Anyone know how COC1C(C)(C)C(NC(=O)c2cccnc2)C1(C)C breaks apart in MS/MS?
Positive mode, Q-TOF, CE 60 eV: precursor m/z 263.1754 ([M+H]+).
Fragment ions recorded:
78.0351[49] = C5H4N+,
79.0425[33] = C5H5N+,
79.0549[8] = C6H7+,
80.0507[100] = C5H6N+,
81.0707[6] = C6H9+,
96.0455[6] = C5H6NO+,
105.0458[6] = C6H5N2+,
106.0292[6] = C6H4NO+,
108.0454[14] = C6H6NO+,
123.0564[37] = C6H7N2O+,
134.0478[4] = C7H6N2O+,
147.0562[8]
Collision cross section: 173.3
